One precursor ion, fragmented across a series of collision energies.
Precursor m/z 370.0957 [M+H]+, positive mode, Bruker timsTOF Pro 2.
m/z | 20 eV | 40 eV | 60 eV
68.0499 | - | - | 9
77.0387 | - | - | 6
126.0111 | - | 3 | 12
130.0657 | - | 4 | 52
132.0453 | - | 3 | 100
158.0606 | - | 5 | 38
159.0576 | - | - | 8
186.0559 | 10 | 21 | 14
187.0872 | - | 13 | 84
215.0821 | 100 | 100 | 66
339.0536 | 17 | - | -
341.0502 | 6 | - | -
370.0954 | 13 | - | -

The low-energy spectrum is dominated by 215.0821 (C12H11N2O2+), the high-energy spectrum by 132.0453 (C8H6NO+).
Q: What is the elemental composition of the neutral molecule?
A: C19H16ClN3O3
Q: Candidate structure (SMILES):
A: CN1C(=O)c2ccccc2N2C(=O)CCC12C(=O)Nc1ccc(Cl)cc1
